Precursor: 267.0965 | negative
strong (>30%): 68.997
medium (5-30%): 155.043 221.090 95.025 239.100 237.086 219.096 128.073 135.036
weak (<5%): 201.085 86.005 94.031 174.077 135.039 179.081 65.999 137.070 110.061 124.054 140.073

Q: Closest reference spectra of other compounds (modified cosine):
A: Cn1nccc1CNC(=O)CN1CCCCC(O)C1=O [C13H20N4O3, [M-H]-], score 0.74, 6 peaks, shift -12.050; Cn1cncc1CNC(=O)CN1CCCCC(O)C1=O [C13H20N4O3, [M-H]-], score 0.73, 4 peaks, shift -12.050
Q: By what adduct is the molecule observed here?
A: [M-H]-
Q: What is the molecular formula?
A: C10H15F3N2O3
Q: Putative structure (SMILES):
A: O=C(CN1CCCCC(O)C1=O)NCC(F)(F)F
Q: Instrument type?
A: Bruker timsTOF Pro 2
Q: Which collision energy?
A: 40 eV
Q: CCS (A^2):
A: 154.0
